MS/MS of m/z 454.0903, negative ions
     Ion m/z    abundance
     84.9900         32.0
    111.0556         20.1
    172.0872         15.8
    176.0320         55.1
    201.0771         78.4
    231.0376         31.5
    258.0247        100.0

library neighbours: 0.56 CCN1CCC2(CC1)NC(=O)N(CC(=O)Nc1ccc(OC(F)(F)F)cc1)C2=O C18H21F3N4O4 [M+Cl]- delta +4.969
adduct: [M+Cl]-
formula: C19H16F3N5O3
rdbe: 13
smiles: O=C(Cn1nc(-c2cccnc2)n(C2CC2)c1=O)Nc1ccc(OC(F)(F)F)cc1
instrument: Orbitrap ID-X
collision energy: NCE 60%
